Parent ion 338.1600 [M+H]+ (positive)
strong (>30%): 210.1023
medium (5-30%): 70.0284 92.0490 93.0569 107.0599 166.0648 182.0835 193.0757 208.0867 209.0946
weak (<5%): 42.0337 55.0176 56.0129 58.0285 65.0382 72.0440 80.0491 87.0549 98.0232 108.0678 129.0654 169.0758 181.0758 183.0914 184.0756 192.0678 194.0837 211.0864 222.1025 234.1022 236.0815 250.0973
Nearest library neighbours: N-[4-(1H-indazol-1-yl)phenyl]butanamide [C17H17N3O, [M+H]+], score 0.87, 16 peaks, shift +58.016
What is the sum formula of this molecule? C18H19N5O2
Annotated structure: CNC(=O)NCCC(=O)Nc1ccc(-n2ncc3ccccc32)cc1
Instrument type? Orbitrap ID-X
Which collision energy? NCE 60%
